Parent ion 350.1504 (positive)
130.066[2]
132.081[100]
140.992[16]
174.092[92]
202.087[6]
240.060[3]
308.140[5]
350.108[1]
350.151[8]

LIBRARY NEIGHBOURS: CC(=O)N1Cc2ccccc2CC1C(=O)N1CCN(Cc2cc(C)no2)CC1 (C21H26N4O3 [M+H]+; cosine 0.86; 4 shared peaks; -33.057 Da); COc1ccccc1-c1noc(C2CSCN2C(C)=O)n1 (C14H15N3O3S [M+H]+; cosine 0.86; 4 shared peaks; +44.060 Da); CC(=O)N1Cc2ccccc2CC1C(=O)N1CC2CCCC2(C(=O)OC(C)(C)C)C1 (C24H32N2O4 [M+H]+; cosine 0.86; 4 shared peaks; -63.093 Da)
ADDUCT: [M+H]+
FORMULA: C20H19N3O3
FRAGMENTS: 308.140 C18H18N3O2+, 174.092 C11H12NO+, 132.081 C9H10N+
SMILES: COc1cccc(-c2noc(C3Cc4ccccc4CN3C(C)=O)n2)c1
INSTRUMENT: Bruker timsTOF Pro 2
COLLISION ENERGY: 20 eV
CCS: 183.8
